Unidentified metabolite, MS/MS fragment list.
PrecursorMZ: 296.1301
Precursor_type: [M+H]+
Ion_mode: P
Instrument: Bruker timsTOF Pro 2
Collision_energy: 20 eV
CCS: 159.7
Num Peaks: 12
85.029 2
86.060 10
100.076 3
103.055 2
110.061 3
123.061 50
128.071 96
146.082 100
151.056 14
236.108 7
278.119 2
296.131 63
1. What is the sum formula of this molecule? C15H18FNO4
2. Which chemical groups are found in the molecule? carboxylic acid; amide; benzene ring; morpholine; aryl fluoride
3. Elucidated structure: c1ccc(F)c(CCC(=O)N2CCOC(CC(=O)O)C2)c1
